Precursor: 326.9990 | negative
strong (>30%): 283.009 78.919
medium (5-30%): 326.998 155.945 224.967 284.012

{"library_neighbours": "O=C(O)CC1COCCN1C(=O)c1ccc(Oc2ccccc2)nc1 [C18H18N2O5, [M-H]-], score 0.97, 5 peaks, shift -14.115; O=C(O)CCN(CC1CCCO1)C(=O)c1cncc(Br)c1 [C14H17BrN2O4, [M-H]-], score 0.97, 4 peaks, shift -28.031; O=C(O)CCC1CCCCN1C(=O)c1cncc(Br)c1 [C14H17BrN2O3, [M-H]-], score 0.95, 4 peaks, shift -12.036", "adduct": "[M-H]-", "neutral_mass": "328.0059", "formula": "C12H13BrN2O4", "precursor_ion": "C12H12BrN2O4-", "neutral_losses": "CO2 (carbon dioxide) to 283.009", "groups": "carboxylic acid, amide, pyridine, morpholine, aryl bromide", "smiles": "O=C(O)CC1COCCN1C(=O)c1cncc(Br)c1", "instrument": "Bruker timsTOF Pro 2", "collision_energy": "stepped 20/40/60 eV", "ccs": "164.8"}
